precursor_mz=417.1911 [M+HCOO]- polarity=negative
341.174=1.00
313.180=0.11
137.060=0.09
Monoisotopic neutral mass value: 372.1937. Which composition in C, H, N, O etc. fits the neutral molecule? C22H28O5. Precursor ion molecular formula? C23H29O7-. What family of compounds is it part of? Hydroxysteroids. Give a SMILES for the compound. CC1CC2C3CCC4=CC(=O)C=CC4(C)C3C(=O)CC2(C)C1(O)C(=O)CO. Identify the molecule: meprednisone. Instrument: Orbitrap ID-X. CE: 20% (normalized).
